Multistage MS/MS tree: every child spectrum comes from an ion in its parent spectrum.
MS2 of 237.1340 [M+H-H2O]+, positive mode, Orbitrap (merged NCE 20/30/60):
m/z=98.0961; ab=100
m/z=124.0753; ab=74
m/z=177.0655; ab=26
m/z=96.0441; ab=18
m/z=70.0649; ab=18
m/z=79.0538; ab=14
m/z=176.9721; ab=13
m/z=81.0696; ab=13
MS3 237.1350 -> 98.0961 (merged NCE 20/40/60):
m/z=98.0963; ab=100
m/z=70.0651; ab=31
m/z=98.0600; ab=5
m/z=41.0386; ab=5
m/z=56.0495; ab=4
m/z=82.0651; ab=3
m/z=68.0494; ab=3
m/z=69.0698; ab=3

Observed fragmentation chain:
C11H17N4O2+ -(C5H5N3O2)-> C6H12N+
- Assigned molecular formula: C11H18N4O3
- Structure, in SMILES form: Cc1nc(CNC(=O)N2CCCC(C)(O)C2)no1
